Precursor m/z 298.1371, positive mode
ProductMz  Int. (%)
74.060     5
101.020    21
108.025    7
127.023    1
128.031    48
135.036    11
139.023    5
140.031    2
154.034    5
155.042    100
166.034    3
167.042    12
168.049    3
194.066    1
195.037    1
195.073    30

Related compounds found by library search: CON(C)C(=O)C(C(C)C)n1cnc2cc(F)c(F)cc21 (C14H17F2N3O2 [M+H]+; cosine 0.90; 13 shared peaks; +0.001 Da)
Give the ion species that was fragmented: [M+H]+
Formula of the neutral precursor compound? C14H17F2N3O2
What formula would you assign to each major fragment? 195.073 C10H9F2N2+, 167.042 C8H5F2N2+, 155.042 C7H5F2N2+, 154.034 C7H4F2N2+, 135.036 C7H4FN2+
Enter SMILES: Fc1cc2c(cc1F)ncn2C(C(=O)NOCC)C(C)C
Instrument: Bruker timsTOF Pro 2
Which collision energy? 60 eV
CCS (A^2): 165.1
